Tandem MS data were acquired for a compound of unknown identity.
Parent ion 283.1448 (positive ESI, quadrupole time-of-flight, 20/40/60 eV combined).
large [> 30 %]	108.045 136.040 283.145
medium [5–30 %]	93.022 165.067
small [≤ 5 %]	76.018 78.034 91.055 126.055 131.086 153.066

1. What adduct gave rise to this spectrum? [M+H]+
2. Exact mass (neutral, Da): 282.1368
3. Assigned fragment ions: 165.067 C8H9N2O2+; 136.040 C7H6NO2+; 108.045 C6H6NO+; 93.022 C5H3NO+; 78.034 C5H4N+
4. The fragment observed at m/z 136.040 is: C7H6NO2+
5. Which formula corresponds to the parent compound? C17H18N2O2
6. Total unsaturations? 10
7. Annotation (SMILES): COc1ccc(C(=O)N2CCC(c3ccccc3)C2)nc1
